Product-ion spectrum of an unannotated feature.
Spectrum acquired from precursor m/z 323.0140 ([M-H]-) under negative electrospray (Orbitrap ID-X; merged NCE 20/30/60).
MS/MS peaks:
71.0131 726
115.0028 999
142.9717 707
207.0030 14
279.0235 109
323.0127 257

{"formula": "C15H13ClO4S", "smiles": "O=C1OC2C3CC(C2Sc2ccc(Cl)cc2)C(C(=O)O)C13"}
